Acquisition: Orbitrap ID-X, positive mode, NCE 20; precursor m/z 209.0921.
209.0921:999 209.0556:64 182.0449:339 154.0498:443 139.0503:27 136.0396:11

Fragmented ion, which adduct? [M+H]+. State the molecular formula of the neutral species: C10H12N2O3. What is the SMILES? Cc1nc(C(=O)N(C)C)ccc1C(=O)O.
